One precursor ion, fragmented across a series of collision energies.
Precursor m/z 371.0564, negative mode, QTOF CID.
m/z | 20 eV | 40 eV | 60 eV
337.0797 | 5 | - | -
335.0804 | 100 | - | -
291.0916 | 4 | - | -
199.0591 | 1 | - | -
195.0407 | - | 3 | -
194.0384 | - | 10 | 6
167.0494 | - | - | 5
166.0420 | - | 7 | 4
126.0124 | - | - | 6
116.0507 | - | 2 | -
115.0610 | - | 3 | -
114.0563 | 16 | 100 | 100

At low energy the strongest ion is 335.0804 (C16H16ClN2O4-), but at high energy 114.0563 (C5H8NO2-) outgrows it.
1. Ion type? [M+Cl]-
2. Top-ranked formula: C16H17ClN2O4
3. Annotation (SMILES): O=C(O)C1CCN(C(=O)C2CCN(c3ccc(Cl)cc3)C2=O)C1
